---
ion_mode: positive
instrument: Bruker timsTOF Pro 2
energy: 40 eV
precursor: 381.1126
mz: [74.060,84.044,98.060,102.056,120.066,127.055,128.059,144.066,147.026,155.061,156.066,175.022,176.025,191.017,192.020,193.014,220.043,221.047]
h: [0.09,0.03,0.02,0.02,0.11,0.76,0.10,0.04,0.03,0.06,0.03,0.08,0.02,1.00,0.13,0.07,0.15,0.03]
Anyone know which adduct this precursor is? [M+H]+. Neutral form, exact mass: 380.1042. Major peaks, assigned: 220.043 C11H10NO2S+, 191.017 C10H7O2S+, 127.055 C10H7+, 120.066 C4H10NO3+, 74.060 C3H8NO+. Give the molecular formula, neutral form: C17H20N2O6S. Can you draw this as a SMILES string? CC(O)(CNC(=O)CCNS(=O)(=O)c1ccc2ccccc2c1)C(=O)O.
